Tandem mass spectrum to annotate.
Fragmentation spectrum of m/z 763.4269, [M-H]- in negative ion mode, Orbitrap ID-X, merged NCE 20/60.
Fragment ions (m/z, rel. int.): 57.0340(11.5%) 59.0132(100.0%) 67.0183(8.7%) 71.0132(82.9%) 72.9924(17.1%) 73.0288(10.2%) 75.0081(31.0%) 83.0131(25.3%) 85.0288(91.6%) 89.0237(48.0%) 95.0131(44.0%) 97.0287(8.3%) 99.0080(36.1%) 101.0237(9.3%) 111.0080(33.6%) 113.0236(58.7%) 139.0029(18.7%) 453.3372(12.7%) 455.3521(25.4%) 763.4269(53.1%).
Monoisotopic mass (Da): 764.4347. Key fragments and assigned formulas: 85.0288 C4H5O2-, 71.0132 C3H3O2-, 59.0132 C2H3O2-. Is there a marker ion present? 113.0236 = hexuronic-acid or hexose ring fragment; 59.0132 = acetate or sugar cross-ring ion. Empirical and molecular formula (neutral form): C41H64O13. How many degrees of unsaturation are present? 10. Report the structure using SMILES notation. CC1(C)CCC2(C(=O)O)CCC3(C)C(=CCC4C5(C)CCC(OC6OC(C(=O)O)C(O)C(OC7OCC(O)C(O)C7O)C6O)C(C)(C)C5CCC43C)C2C1. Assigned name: Momordin Ic.
